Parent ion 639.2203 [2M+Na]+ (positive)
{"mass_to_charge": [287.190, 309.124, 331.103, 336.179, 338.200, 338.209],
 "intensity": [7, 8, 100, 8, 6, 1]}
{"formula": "C13H17ClN6O", "instrument": "Bruker timsTOF Pro 2", "collision_energy": "20 eV", "ccs": "250.4"}
